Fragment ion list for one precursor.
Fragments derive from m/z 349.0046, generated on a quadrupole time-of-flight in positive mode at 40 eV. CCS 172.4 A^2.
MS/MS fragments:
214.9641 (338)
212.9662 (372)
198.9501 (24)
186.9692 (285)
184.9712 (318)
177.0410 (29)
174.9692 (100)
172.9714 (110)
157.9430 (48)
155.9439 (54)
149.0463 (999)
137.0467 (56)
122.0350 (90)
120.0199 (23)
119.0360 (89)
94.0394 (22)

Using [M+H]+, the arithmetic 349.0046 - 1.0073 gives 347.9973 Da for M.
Allowing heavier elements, C12H9BrN6O2 fits at +0.8 ppm (RDBE 11).
The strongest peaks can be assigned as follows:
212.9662 C7H6BrN2O+, loss of C5H4N4O
184.9712 C6H6BrN2+, loss of C6H4N4O2
172.9714 C5H6BrN2+, loss of C7H4N4O2
149.0463 C6H5N4O+, loss of C6H5BrN2O
119.0360 C5H3N4+, loss of C7H7BrN2O2
Cleaved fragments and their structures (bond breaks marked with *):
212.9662 *CC(=O)Nc1ccc(Br)cn1
172.9714 *Nc1ccc(Br)cn1
149.0463 *Cn1[nH]cc2c(=O)ncnc1-2
The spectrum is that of N-(5-bromopyridin-2-yl)-2-{4-oxo-1H,2H,4H-pyrazolo[3,4-d]pyrimidin-1-yl}acetamide, C12H9BrN6O2, SMILES O=C(Cn1[nH]cc2c(=O)ncnc1-2)Nc1ccc(Br)cn1.
